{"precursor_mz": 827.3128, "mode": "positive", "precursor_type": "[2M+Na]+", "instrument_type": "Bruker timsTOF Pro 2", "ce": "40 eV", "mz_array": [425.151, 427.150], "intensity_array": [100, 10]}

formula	C21H26N2O4S
rdbe	10
